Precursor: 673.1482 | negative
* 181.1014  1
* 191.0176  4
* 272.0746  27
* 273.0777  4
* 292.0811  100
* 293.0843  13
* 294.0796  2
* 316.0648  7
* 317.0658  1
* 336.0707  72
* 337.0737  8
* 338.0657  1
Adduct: [2M-H]-
Neutral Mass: 337.0784
Formula: C16H16FNO4S
Precursor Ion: C32H31F2N2O8S2-
Fragments: 336.0707 C16H15FNO4S-, 292.0811 C15H15FNO2S-, 272.0746 C15H14NO2S-
Name: 1-[(1-fluoronaphthalen-2-yl)sulfonyl]piperidine-3-carboxylic acid
Smiles: O=C(O)C1CCCN(S(=O)(=O)c2ccc3ccccc3c2F)C1
Instrument: Bruker timsTOF Pro 2
Collision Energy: 40 eV
Ccs: 229.9
